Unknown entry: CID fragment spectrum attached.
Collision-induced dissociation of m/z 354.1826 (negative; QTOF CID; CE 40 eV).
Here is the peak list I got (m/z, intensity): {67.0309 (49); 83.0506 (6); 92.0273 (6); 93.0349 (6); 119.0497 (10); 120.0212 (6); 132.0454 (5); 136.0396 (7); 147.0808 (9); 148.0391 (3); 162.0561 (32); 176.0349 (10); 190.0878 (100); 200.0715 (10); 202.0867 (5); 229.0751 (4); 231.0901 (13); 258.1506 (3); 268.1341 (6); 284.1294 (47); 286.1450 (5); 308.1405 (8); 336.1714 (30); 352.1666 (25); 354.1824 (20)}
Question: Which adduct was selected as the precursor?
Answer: [M-H]-
Question: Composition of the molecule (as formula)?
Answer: C20H25N3O3
Question: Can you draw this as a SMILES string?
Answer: O=C(NC1CC(Cn2cccn2)CC1O)c1ccc(OC2CCC2)cc1
